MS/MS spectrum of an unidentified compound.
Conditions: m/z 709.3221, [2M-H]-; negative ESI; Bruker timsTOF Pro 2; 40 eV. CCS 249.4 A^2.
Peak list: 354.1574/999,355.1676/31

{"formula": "C18H21N5O3", "groups": "amide; pyridine; piperazine", "smiles": "c1cccnc1N1CCN(C(=O)CCNC(=O)c2ccc(O)nc2)CC1", "name": "6-hydroxy-N-{3-oxo-3-[4-(pyridin-2-yl)piperazin-1-yl]propyl}pyridine-3-carboxamide"}
